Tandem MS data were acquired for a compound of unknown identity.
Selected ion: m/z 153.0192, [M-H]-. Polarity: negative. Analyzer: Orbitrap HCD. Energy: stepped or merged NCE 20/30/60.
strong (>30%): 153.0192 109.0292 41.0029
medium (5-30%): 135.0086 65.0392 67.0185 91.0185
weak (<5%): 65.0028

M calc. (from [M-H]-): 153.0192 + 1.0073 = 154.0265 Da
There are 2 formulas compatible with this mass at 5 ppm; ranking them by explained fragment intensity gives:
C7H6O4 -0.9 ppm, 100%
C5H8F2OS +0.5 ppm, 51%
m/z 109.0292 unexplained by C5H8F2OS; explained by C7H6O4 as C6H5O2-.
Fragment-based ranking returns C7H6O4; error = -0.9 ppm, RDBE = 5.
Key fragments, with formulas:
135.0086 C7H3O3-, loss of water (H2O)
109.0292 C6H5O2-, loss of carbon dioxide (CO2)
91.0185 C6H3O-, loss of CH2O3
65.0392 C5H5-, loss of C2O4
Thus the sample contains 2,6-DIHYDROXYBENZOIC ACID (C7H6O4), drawn as O=C(O)c1c(O)cccc1O.
Class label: Benzenoids > Benzene and substituted derivatives > Benzoic acids and derivatives
